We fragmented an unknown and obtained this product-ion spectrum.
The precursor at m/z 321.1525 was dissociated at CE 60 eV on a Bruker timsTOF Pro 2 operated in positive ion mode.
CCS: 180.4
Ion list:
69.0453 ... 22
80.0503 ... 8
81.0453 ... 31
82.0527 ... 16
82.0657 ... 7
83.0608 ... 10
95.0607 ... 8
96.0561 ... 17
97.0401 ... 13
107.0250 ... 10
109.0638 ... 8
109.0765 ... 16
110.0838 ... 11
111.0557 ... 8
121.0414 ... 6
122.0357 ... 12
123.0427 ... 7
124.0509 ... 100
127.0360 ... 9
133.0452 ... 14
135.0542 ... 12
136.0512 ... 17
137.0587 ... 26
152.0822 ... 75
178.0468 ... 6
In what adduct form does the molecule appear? [M+H]+
How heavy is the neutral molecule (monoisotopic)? 320.1449
What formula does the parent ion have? C16H19F2N4O+
Give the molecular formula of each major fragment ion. 152.0822 C7H10N3O+; 137.0587 C6H7N3O+; 124.0509 C5H6N3O+
m/z 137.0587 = C6H7N3O+
The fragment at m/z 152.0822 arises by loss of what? C9H9F2N
So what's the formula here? C16H18F2N4O
Ring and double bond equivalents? 9
Which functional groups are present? urea; benzene ring; pyrazole; aryl fluoride
Canonical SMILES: CCc1nn(C)cc1NC(=O)N1CCc2c(F)ccc(F)c2C1
